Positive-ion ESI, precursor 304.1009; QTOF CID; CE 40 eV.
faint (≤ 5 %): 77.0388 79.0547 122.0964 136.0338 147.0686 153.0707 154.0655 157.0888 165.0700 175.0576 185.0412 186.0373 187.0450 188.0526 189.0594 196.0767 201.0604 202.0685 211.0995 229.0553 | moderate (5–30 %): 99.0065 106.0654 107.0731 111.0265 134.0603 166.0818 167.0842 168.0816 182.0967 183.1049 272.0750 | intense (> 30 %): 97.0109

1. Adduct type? [M+H]+
2. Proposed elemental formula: C16H17NO3S
3. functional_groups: ester, amide, methoxy, benzene ring, thiophene
4. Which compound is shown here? methyl 4-methyl-3-[3-(thiophen-2-yl)propanamido]benzoate
5. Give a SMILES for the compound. COC(=O)c1ccc(C)c(NC(=O)CCc2cccs2)c1
